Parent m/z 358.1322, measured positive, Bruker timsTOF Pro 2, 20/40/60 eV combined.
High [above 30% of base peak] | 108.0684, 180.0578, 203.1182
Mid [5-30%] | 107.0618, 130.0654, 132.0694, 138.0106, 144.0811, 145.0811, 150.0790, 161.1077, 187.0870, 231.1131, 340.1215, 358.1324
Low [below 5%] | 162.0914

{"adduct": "[M+H]+", "neutral_mass": "357.1244", "precursor_ion": "C19H21ClN3O2+", "fragments": "203.1182 C12H15N2O+, 180.0578 C10H11ClN+, 161.1077 C10H13N2+, 144.0811 C10H10N+, 108.0684 C6H8N2+", "formula": "C19H20ClN3O2", "rdbe": "11", "groups": "amide; lactam; aniline nitrogen; benzene ring; aryl chloride", "smiles": "CC(=O)Nc1ccc(NC2CCCN(c3ccccc3Cl)C2=O)cc1"}
